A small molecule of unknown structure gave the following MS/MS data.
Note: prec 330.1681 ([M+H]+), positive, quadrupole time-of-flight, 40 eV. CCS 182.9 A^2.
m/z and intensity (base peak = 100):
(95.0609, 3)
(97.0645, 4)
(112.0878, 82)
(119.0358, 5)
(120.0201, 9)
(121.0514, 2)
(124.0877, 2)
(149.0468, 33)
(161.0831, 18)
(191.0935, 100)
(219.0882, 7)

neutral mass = 329.1600
precursor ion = C15H20N7O2+
fragments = 191.0935 C9H11N4O+, 149.0468 C6H5N4O+, 112.0878 C5H10N3+
formula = C15H19N7O2
groups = amide; pyrazole; pyrimidine
smiles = Cc1cc(NC(=O)Cn2cnc3c(cnn3C(C)C)c2=O)n(C)n1
